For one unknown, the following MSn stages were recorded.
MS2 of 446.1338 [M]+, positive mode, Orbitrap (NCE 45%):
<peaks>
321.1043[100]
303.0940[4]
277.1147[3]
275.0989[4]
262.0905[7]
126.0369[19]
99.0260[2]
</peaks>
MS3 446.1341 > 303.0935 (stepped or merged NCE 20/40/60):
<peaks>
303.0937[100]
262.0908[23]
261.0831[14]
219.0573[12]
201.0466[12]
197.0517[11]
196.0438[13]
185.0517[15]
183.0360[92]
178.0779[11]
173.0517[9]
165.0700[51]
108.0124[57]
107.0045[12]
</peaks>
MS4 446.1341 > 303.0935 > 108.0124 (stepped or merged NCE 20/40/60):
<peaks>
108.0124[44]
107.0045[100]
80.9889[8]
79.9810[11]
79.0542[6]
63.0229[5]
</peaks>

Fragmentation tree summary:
C26H25NO2PS+ -(C6H9NOS)-> C20H16OP+
FORMULA	C26H25NO2PS+
SMILES	Cc1ncsc1CCOC(=O)C[P+](c1ccccc1)(c1ccccc1)c1ccccc1
